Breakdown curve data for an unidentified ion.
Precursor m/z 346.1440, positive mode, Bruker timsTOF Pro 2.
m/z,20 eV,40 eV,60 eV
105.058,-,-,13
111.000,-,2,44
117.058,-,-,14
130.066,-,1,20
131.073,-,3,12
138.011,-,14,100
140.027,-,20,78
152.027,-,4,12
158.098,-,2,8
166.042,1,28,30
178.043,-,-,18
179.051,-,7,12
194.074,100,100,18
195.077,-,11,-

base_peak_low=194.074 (C11H13ClN+); base_peak_high=138.011 (C7H5ClN+)
{"adduct": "[M+H]+", "fragments": "194.074 C11H13ClN+, 178.043 C10H9ClN+, 166.042 C9H9ClN+, 152.027 C8H7ClN+, 140.027 C7H7ClN+, 138.011 C7H5ClN+, 131.073 C9H9N+, 130.066 C9H8N+", "formula": "C17H20ClN5O", "smiles": "CN(C(=O)c1nccnc1N)C1CCN(c2ccc(Cl)cc2)CC1", "name": "3-amino-N-[1-(4-chlorophenyl)piperidin-4-yl]-N-methylpyrazine-2-carboxamide"}
